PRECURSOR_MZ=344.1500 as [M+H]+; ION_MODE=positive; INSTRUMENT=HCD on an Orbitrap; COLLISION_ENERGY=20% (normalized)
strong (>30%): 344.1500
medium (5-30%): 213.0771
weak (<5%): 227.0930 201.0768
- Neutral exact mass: 343.1433
- Which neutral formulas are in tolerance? C12H21N7O3S (+0.2 ppm), C11H23ClFN5O4 (+1.4 ppm), C20H17N5O (-1.7 ppm); 24 CHNOPSFCl formulas within 5 ppm
- Formula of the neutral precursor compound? C20H17N5O
- Which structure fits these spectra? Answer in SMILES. c12nccc(-c3ccco3)n1nc(CCCc1c[nH]c3ccccc13)n2
